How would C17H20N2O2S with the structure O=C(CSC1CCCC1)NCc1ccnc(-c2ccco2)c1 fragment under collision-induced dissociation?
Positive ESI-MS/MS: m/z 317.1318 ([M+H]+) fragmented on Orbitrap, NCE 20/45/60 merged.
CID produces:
mz:317.132 ab:1.000 <C17H21N2O2S+>; mz:173.071 ab:0.556 <C10H9N2O+>; mz:159.068 ab:0.135 <C10H9NO+>; mz:249.069 ab:0.120 <C12H13N2O2S+>; mz:215.082 ab:0.103 <C12H11N2O2+>; mz:172.076 ab:0.085; mz:186.055 ab:0.076 <C11H8NO2+>; mz:174.079 ab:0.074 <C10H10N2O+>; mz:175.087 ab:0.067 <C10H11N2O+>; mz:145.076 ab:0.040 <C9H9N2+>; mz:118.065 ab:0.036 <C8H8N+>; mz:146.060 ab:0.036 <C9H8NO+>
